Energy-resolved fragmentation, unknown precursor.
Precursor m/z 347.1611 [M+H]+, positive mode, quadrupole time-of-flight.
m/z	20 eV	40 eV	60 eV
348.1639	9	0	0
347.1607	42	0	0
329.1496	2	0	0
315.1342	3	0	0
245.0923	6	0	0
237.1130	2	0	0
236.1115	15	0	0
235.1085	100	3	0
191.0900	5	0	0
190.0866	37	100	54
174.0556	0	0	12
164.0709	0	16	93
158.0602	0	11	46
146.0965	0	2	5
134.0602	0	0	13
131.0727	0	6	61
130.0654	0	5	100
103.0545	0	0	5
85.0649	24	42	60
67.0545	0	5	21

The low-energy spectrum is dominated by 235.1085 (C12H15N2O3+), the high-energy spectrum by 130.0654 (C9H8N+).
- Dominant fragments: 235.1085 C12H15N2O3+; 190.0866 C11H12NO2+; 174.0556 C10H8NO2+; 164.0709 C9H10NO2+; 158.0602 C10H8NO+; 134.0602 C8H8NO+; 131.0727 C9H9N+; 130.0654 C9H8N+
- Which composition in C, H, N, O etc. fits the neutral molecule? C18H22N2O5
- Compound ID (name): methyl 3-(oxane-2-amido)-2-oxo-2,3,4,5-tetrahydro-1H-1-benzazepine-7-carboxylate
- In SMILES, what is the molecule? COC(=O)c1ccc2c(c1)CCC(NC(=O)C1CCCCO1)C(=O)N2
